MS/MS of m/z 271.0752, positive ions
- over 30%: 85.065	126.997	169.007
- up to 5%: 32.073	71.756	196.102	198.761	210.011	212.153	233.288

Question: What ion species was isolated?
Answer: [M+H]+
Question: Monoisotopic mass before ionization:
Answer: 270.0674
Question: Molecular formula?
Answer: C11H14N2O4S
Question: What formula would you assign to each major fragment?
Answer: 169.007 C6H5N2O2S+; 126.997 C4H3N2OS+; 85.065 C5H9O+
Question: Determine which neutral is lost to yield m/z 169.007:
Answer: C5H10O2
Question: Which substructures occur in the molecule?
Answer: ester; amide; methoxy; thiazole
Question: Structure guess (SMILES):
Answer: COC1CC(OC(=O)c2csc(NC(C)=O)n2)C1
Question: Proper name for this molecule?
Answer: 3-methoxycyclobutyl 2-acetamido-1,3-thiazole-4-carboxylate
Question: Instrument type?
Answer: Bruker timsTOF Pro 2
Question: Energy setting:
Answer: 20/40/60 eV combined
Question: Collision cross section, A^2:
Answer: 161.3
